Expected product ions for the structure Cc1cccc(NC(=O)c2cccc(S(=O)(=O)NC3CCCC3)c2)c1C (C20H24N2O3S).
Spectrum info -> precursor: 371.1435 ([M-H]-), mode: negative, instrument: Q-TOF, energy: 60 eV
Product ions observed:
strong (>30%): 63.963 [O2S-] 148.044 [C5H10NO2S-]
medium (5-30%): 64.971 [HO2S-] 146.060 [C9H8NO-]
weak (<5%): 139.995 [C6H4O2S-]
